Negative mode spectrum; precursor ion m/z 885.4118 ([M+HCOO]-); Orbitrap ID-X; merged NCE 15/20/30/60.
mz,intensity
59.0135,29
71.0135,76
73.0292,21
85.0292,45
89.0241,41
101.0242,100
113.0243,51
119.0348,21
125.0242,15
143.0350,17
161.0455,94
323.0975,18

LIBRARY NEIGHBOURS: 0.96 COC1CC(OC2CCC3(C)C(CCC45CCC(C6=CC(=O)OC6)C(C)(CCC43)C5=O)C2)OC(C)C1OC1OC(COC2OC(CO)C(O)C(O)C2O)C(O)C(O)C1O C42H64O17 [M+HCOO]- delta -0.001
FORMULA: C42H64O17
FRAGMENTS: 161.0455 C6H9O5-; 101.0242 C4H5O3-; 71.0135 C3H3O2-
SMILES: COC1CC(OC2CCC3(C)C(=CCC4C3CCC3(C)C(C5=CC(=O)OC5)CCC43O)C2)OC(C)C1OC1OC(COC2OC(CO)C(O)C(O)C2O)C(O)C(O)C1O
